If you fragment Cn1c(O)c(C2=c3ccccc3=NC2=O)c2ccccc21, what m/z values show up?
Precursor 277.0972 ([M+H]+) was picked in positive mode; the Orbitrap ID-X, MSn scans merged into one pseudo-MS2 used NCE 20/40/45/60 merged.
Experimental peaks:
65.0385 (int. 12), 91.0540 (int. 48), 205.0761 (int. 7) C14H9N2+, 206.0838 (int. 6) C14H10N2+, 218.0838 (int. 55) C15H10N2+
233.1072 (int. 51) C16H13N2+, 234.0788 (int. 20) C15H10N2O+, 234.0910 (int. 5) C16H12NO+, 249.1009 (int. 10), 277.0972 (int. 100) C17H13N2O2+
